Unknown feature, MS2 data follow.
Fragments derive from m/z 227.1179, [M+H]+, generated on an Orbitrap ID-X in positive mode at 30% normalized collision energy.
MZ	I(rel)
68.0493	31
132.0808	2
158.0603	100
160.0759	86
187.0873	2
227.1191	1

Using [M+H]+, the arithmetic 227.1179 - 1.0073 gives 226.1106 Da for M.
Candidate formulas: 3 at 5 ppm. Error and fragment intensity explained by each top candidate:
C14H14N2O 0.0 ppm, 100%
C6H16ClFN6 -1.2 ppm, 47%
C6H18N4O3S +2.9 ppm, 0%
The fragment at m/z 160.0759 argues against C6H16ClFN6, since only C14H14N2O gives a fit, namely C10H10NO+.
C14H14N2O was retained as the molecular formula: 0.0 ppm, RDBE 9, best fragment agreement.
Product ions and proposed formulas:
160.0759 C10H10NO+, loss of C4H5N
158.0603 C10H8NO+, loss of C4H7N
68.0493 C4H6N+, loss of C10H9NO
Fragments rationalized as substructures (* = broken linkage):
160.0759 *Cc1ccc(O)c2ncccc12
158.0603 *Cc1ccc(O)c2ncccc12
68.0493 *N(C)CC#C
The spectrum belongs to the C14H14N2O compound C#CCN(C)Cc1ccc(O)c2ncccc12.
